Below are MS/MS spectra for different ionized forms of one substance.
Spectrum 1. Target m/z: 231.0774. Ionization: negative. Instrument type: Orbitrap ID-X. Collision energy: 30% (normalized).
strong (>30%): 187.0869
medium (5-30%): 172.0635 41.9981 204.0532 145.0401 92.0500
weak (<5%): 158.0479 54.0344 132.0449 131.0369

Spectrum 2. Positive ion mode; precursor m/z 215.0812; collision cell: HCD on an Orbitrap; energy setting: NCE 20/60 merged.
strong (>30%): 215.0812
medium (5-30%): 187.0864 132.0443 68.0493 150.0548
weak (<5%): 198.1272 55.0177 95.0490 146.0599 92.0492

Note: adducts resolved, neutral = 232.0847 from 231.0774 as [M-H]-; 232.0845 from 215.0812 as [M+H-H2O]+.
- Molecular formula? C12H12N2O3
- Annotate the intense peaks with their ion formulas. from the [M-H]- precursor, 187.0869 C11H11N2O-, 172.0635 C10H8N2O-, 158.0479 C9H6N2O-, 145.0401 C8H5N2O-, 41.9981 CNO-
- Which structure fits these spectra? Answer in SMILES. c1(=O)nc(CCC(=O)O)n(C)c2ccccc12
